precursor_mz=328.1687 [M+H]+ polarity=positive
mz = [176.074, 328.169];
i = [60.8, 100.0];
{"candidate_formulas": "C15H25N3O3S (-0.7 ppm), C10H26ClN7OS (+1.9 ppm), C15H23ClFN5 (-3.6 ppm); 18 CHNOPSFCl formulas within 5 ppm", "formula": "C15H25N3O3S", "precursor_ion": "C15H26N3O3S+", "fragments": "176.074 C7H14NO2S+", "rdbe": "5", "smiles": "CC(C)(C)c1ccc(=O)n(CC2CCN(S(C)(=O)=O)CC2)n1", "instrument": "Orbitrap ID-X", "collision_energy": "NCE 20"}
